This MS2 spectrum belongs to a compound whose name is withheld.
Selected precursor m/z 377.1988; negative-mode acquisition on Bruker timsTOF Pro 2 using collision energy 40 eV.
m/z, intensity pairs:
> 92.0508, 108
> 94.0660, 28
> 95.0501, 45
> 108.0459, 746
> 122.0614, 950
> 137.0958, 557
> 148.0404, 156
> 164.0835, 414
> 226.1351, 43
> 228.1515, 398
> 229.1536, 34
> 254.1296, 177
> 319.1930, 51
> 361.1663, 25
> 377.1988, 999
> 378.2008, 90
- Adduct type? [M-H]-
- Which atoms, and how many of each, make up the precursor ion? C22H25N4O2-
- What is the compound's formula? C22H26N4O2
- Determine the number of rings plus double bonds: 12
- Present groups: amide, benzene ring, pyridine, pyrazole
- Write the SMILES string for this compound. Cc1ccn(CC(=O)Nc2cc(C(C)(C)C)nn2Cc2ccccc2)c(=O)c1
- Record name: N-(1-benzyl-3-tert-butyl-1H-pyrazol-5-yl)-2-(4-methyl-2-oxo-1,2-dihydropyridin-1-yl)acetamide
